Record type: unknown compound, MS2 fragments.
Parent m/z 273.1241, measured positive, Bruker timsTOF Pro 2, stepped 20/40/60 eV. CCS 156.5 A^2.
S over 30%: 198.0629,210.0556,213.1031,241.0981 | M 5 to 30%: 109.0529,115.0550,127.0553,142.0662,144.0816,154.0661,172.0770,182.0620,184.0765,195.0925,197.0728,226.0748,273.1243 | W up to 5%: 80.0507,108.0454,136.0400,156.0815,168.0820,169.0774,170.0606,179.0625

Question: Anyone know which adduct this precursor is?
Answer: [M+H]+
Question: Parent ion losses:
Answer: CH4O (methanol) to 241.0981
Question: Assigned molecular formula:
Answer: C15H16N2O3
Question: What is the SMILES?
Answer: COCc1cccc(NC(=O)c2ccn(C)c(=O)c2)c1
